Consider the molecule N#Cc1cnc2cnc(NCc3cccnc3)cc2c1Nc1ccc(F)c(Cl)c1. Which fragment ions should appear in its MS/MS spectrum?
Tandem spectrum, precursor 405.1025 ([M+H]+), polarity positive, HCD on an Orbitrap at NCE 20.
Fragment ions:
m/z (Th): 45.012 92.049 93.057 405.103
rel. int.: 2 13 3 100
annotation: - [C6H6N+] - [C21H15ClFN6+]
